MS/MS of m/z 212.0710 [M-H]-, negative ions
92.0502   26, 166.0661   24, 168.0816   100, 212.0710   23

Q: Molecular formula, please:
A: C13H11NO2
Q: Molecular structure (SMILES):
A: c1ccc(Nc2ccccc2C(=O)O)cc1
Q: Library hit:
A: N-phenylanthranilic acid
Q: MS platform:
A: Orbitrap ID-X
Q: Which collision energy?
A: NCE 20/30/60 merged
